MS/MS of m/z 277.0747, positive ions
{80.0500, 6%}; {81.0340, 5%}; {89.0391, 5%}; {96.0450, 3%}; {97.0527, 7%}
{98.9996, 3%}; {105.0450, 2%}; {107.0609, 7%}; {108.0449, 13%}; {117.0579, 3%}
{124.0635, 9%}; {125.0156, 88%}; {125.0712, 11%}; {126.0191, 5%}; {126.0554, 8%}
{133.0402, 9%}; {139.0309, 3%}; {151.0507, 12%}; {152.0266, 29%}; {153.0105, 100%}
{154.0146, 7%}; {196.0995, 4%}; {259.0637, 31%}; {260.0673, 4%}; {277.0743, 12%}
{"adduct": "[M+H]+", "neutral_mass": "276.0666", "formula": "C14H13ClN2O2", "precursor_ion": "C14H14ClN2O2+", "fragments": "259.0637 C14H12ClN2O+; 153.0105 C8H6ClO+; 152.0266 C8H7ClN+; 151.0507 C7H7N2O2+; 133.0402 C7H5N2O+; 125.0712 C6H9N2O+; 125.0156 C7H6Cl+; 108.0449 C6H6NO+", "diagnostic_ions": "125.0156 = chlorobenzyl", "groups": "amide, benzene ring, pyridine, aryl chloride", "smiles": "Cc1c(Cl)cccc1C(=O)Nc1c[nH]c(=O)c(C)c1", "instrument": "Bruker timsTOF Pro 2", "collision_energy": "40 eV", "ccs": "170.3"}
